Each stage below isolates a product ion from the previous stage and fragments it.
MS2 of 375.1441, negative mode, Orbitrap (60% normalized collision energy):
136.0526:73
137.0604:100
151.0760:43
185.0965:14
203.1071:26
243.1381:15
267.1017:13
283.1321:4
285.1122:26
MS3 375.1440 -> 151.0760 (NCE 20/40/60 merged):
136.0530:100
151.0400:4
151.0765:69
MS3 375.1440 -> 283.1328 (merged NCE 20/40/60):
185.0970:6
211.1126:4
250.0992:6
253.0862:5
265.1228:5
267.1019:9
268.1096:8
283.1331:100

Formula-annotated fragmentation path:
C20H23O7- -(C11H12O5)-> C9H11O2-
C20H23O7- -(C2H4O4)-> C18H19O3-
1. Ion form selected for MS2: [M-H]-
2. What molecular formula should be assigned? C20H24O7
3. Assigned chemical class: Terpene lactones
4. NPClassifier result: Terpenoids; Triterpenoids
5. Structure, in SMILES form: C=C1C(O)C2(O)OCC34C(CC5C(C)=CC(=O)C(O)C5(C)C23)OC(=O)CC14
6. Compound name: Ailanthone
